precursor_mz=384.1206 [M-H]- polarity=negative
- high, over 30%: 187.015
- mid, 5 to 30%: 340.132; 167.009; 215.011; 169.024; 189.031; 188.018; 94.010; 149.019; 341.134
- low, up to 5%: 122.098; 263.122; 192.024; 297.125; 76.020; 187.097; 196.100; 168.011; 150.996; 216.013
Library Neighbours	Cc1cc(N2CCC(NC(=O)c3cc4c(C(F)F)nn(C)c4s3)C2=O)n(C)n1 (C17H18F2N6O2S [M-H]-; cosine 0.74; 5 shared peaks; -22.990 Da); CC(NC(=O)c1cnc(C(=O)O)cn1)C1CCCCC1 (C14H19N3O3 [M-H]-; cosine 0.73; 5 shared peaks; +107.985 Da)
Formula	C17H21F2N3O3S
Neutral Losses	CO2 (carbon dioxide) to 340.132
Smiles	Cn1nc(C(F)F)c2cc(C(=O)NC(CC3CCCCC3)C(=O)O)sc21
Instrument	Bruker timsTOF Pro 2
Collision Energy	40 eV
Ccs	198.6
